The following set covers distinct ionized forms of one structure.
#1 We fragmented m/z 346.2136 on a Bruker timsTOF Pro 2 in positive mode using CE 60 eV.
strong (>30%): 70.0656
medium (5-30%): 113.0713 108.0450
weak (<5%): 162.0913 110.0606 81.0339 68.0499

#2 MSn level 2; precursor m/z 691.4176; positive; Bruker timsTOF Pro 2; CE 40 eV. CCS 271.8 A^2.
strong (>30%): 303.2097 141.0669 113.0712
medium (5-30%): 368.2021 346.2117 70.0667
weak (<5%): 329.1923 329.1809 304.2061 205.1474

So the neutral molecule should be 345.2063 from 346.2136 as [M+H]+; 345.2052 from 691.4176 as [2M+H]+.
formula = C19H27N3O3
fragments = from the [2M+H]+ precursor, 346.2117 C19H28N3O3+; 141.0669 C6H9N2O2+; 113.0712 C5H9N2O+; 70.0667 C4H8N+
smiles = NC(=O)N1CCCC1C(=O)Nc1ccc(OCC2CCCCC2)cc1
